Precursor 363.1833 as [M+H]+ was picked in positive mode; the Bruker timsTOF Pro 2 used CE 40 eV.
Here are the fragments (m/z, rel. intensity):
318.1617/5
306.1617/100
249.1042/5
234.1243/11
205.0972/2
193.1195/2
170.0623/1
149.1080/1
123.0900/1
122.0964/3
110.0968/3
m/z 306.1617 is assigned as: C16H21FN3O2+. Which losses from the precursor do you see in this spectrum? CH3NO (formamide (or NH3 + CO)) to 318.1617. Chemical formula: C18H23FN4O3. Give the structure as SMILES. O=C1NCCC1N1CCC(c2ncc(C(=O)N3CCC=C(F)C3)o2)CC1.
